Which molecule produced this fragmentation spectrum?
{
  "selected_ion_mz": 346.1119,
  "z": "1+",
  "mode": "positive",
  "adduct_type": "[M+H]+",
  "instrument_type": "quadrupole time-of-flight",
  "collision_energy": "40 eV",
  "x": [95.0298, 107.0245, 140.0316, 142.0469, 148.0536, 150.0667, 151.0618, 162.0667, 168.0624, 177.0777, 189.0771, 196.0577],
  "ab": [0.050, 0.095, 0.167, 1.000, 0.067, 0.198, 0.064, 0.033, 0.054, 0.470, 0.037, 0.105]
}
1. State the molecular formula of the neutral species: C16H13F2N5O2
2. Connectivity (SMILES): C1(=O)C(Nc2ncnc3onc(C)c23)CCN1c1c(F)cccc1F
